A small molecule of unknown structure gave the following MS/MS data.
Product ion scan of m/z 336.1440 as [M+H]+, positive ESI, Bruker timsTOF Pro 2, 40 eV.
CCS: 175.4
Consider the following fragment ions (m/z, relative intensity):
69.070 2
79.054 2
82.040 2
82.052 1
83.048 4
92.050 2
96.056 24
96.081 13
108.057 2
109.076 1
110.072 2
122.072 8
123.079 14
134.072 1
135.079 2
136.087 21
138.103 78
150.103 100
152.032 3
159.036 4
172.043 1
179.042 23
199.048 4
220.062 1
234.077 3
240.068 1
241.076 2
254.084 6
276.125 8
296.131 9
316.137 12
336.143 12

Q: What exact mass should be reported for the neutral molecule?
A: 335.1358
Q: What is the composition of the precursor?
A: C16H17F3N5+
Q: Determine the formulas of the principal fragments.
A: 179.042 C9H5F2N2+, 150.103 C8H12N3+, 138.103 C7H12N3+, 136.087 C7H10N3+, 96.056 C4H6N3+
Q: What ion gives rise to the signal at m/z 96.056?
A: C4H6N3+
Q: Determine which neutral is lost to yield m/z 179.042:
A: C7H12FN3
Q: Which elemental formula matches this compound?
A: C16H16F3N5
Q: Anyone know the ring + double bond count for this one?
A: 10
Q: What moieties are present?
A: aniline nitrogen, nitrile, benzene ring, trifluoromethyl
Q: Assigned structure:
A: N#Cc1cc(NCc2nnc3n2CCCCC3)ccc1C(F)(F)F
